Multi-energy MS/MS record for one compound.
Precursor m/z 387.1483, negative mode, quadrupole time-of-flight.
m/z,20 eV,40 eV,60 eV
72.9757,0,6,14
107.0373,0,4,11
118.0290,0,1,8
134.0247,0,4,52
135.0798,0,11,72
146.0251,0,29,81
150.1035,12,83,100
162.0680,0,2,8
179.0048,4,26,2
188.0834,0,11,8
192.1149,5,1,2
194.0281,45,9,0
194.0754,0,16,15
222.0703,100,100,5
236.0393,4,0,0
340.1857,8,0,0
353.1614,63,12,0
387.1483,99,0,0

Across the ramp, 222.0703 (C10H12N3OS-) is the base peak at the low end and 150.1035 (C8H12N3-) at the high end.
Which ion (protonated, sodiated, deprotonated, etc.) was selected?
[M-H]-
Major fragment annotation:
222.0703 C10H12N3OS-, 194.0754 C9H12N3S-, 194.0281 C9H8NO2S-, 150.1035 C8H12N3-, 146.0251 C8H4NO2-, 134.0247 C7H4NO2-, 72.9757 C2HOS-
Composition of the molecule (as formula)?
C19H24N4O3S
Any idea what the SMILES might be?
c1(NC(=O)CSCC(=O)Nc2c3c(nn2C)CCCC3)ccc(OC)cc1
